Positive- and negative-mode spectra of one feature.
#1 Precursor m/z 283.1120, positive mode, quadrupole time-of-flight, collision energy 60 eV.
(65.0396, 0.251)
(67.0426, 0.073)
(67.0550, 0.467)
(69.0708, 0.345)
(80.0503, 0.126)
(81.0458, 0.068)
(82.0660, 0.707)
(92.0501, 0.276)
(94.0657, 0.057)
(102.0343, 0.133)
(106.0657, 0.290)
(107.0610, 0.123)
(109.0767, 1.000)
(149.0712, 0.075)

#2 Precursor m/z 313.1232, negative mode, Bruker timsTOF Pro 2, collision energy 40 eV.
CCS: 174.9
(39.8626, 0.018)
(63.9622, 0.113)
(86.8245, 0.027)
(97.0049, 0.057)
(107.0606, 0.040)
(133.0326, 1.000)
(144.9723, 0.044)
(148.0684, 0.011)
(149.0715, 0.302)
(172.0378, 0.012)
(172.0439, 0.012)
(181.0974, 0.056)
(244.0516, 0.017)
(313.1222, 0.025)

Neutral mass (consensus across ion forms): 314.1309 from 283.1120 as [M+H-CH3OH]+, 314.1305 from 313.1232 as [M-H]-
Q: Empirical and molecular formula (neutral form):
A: C14H22N2O4S
Q: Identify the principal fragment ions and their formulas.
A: from the [M+H-CH3OH]+ precursor, 109.0767 C6H9N2+; 107.0610 C6H7N2+; 69.0708 C5H9+; 67.0550 C5H7+; 65.0396 C5H5+
Q: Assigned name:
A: 5-[(cyclopentanesulfonyl)methyl]-3-(1-methoxycyclopentyl)-1,2,4-oxadiazole
Q: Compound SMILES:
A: COC1(c2noc(CS(=O)(=O)C3CCCC3)n2)CCCC1
